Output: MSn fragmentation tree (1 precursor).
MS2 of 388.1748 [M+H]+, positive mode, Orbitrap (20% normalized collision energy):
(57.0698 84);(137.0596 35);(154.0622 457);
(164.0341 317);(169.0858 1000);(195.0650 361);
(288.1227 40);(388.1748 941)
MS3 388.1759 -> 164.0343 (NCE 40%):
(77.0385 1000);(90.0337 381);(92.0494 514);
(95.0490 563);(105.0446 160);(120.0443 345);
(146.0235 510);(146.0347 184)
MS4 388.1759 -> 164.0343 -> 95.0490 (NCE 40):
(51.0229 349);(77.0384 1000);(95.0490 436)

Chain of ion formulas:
C21H26NO6+ -(C13H20O3)-> C8H6NO3+
1. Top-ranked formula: C21H25NO6
2. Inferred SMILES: COc1cc(C(=O)Nc2ccc(C(=O)OCC(C)C)cc2)cc(OC)c1OC
